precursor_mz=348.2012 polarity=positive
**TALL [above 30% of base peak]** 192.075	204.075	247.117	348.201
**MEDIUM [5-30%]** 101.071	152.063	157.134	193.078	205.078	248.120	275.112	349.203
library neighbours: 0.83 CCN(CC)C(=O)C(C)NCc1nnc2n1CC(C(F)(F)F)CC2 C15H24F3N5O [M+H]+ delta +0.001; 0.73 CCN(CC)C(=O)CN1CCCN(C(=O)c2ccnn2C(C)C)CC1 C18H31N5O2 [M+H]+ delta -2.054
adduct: [M+H]+
neutral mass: 347.1933
formula: C15H24F3N5O
precursor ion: C15H25F3N5O+
fragments: 275.112 C11H14F3N4O+; 247.117 C10H14F3N4+; 204.075 C8H9F3N3+; 192.075 C7H9F3N3+; 101.071 C4H9N2O+
smiles: CC(NCc1nnc2n1CC(C(F)(F)F)CC2)C(=O)NC(C)(C)C
instrument: Bruker timsTOF Pro 2
collision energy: 20/40/60 eV combined
ccs: 182.7
